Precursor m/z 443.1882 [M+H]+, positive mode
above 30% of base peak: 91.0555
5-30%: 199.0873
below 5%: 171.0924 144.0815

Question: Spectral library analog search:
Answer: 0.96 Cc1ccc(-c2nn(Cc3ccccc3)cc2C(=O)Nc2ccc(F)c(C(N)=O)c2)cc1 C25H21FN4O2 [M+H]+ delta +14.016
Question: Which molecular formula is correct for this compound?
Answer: C26H23FN4O2
Question: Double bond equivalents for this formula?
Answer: 17
Question: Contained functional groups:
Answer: amide, benzene ring, pyrazole, aryl fluoride
Question: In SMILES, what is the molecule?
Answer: Cc1ccc(-c2nn(Cc3ccccc3)cc2C(=O)Nc2ccc(F)c(C(N)=O)c2)cc1C
Question: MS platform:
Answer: Bruker timsTOF Pro 2
Question: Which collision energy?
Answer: 60 eV
Question: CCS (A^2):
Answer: 206.3
